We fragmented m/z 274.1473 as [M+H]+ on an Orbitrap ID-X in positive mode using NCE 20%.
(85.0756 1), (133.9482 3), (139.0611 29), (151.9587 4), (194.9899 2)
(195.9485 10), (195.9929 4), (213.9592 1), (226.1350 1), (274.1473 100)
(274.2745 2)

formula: C11H17F2N5O
precursor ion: C11H18F2N5O+
groups: urea
smiles: C1(NC(=O)NCc2cnnn2C)CCC(F)(F)CC1
name: 1-(4,4-difluorocyclohexyl)-3-[(1-methyl-1H-1,2,3-triazol-5-yl)methyl]urea
